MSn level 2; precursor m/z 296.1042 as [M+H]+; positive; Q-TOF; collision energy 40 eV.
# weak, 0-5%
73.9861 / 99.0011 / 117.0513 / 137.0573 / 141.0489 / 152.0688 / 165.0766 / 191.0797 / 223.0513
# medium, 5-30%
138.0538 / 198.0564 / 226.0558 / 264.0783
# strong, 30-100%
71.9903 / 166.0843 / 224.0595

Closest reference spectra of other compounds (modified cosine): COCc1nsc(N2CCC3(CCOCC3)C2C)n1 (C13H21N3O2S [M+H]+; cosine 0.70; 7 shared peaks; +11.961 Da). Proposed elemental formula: C11H16F3N3OS. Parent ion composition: C11H17F3N3OS+. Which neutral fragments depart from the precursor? CH4O (methanol) to 264.0783. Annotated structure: COCc1nsc(N2CCCC(CC(F)(F)F)C2)n1. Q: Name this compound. 1-[3-(methoxymethyl)-1,2,4-thiadiazol-5-yl]-3-(2,2,2-trifluoroethyl)piperidine.
